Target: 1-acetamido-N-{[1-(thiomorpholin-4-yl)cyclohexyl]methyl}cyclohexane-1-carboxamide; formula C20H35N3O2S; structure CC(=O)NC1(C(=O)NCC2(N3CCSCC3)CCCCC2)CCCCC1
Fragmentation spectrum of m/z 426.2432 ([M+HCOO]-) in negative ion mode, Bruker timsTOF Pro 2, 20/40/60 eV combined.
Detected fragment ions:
**w, <5%** 235.1805
**m, 5-30%** 320.2353	338.2269	426.2435
**s, >30%** 278.2240	380.2390
Ion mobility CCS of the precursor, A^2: 202.3
